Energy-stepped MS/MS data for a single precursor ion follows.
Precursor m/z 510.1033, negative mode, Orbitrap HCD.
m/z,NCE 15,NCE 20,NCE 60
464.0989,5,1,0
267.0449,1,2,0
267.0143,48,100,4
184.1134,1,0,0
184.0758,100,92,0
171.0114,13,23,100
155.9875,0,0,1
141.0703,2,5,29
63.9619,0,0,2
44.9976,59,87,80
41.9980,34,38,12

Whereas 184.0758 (C12H10NO-) is the most intense fragment under gentle conditions, 171.0114 (C7H7O3S-) prevails under harsh ones.
ADDUCT: [M+HCOO]-
FRAGMENTS: 267.0143 C12H11O3S2-; 184.0758 C12H10NO-; 171.0114 C7H7O3S-; 141.0703 C11H9-; 41.9980 CNO-
FORMULA: C25H23NO4S2
SMILES: N(CC(c1cccs1)S(=O)(=O)c1ccc(OC)cc1)C(=O)Cc1cccc2ccccc12
